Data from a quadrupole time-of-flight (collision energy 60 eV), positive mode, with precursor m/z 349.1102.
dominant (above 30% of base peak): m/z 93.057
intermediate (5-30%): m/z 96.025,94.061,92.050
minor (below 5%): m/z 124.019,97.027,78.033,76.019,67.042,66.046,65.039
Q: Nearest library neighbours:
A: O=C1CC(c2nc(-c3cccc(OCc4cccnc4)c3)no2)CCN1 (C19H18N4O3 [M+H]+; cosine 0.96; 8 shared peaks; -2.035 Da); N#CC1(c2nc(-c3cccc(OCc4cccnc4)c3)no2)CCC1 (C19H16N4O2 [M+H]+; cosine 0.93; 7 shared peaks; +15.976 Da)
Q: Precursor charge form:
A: [M+H]+
Q: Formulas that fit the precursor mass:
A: C19H13FN4O2 (+1.9 ppm), C16H17ClF4N2 (+3.7 ppm), C13H21ClF4N2S (-6.0 ppm), C11H20F3N2O5P (-9.4 ppm); 104 CHNOPSFCl formulas within 10 ppm
Q: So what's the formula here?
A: C19H13FN4O2
Q: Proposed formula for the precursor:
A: C19H14FN4O2+
Q: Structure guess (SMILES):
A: Fc1cncc(-c2nc(-c3cccc(OCc4cccnc4)c3)no2)c1
